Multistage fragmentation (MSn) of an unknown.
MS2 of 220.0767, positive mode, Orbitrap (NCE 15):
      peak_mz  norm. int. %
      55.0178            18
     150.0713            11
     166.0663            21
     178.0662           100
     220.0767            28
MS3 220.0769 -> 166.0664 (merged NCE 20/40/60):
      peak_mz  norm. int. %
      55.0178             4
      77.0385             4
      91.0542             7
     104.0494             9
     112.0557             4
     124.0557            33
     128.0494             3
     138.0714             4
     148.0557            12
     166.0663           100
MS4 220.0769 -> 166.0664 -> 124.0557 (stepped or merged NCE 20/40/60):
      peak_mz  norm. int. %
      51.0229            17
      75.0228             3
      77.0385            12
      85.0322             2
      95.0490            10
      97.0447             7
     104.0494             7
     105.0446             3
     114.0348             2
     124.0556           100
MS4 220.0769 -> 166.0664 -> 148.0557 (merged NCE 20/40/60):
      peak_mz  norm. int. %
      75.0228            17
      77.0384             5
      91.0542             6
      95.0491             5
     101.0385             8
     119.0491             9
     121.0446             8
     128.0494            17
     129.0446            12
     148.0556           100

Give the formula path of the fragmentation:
C12H11FNO2+ -(C3H2O)-> C9H9FNO+ -(C2H2O)-> C7H7FN+
C12H11FNO2+ -(C3H2O)-> C9H9FNO+ -(H2O)-> C9H7FN+
1. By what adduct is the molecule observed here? [M+H-H2O]+
2. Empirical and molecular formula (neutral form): C12H12FNO3
3. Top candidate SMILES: O=C(O)CCN1C(=O)CCc2cc(F)ccc21
